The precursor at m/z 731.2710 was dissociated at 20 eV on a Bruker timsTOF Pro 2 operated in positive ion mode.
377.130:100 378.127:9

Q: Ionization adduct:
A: [2M+Na]+
Q: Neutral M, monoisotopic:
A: 354.1391
Q: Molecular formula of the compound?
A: C17H20F2N2O4
